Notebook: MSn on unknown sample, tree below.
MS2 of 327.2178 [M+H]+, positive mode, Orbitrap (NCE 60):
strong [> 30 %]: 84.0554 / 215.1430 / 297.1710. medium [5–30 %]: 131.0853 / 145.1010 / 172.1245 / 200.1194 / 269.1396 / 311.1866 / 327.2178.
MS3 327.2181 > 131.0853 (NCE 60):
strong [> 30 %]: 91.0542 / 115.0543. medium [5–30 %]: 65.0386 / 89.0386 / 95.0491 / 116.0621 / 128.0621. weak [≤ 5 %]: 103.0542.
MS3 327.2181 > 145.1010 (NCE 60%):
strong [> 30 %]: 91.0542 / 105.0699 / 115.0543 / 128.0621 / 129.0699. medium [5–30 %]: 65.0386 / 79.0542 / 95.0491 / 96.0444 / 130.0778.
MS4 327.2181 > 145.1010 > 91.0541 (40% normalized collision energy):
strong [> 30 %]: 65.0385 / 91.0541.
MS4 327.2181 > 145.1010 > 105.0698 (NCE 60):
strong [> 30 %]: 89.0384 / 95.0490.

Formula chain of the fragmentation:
C19H27N4O+ -(C9H16N4O)-> C10H11+
C19H27N4O+ -(C8H14N4O)-> C11H13+ -(C4H6)-> C7H7+
C19H27N4O+ -(C8H14N4O)-> C11H13+ -(C3H4)-> C8H9+
- Formula: C19H26N4O
- Inferred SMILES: Cn1nncc1CNC(=O)c1ccc2c(c1)C(C)(C)CCC2(C)C
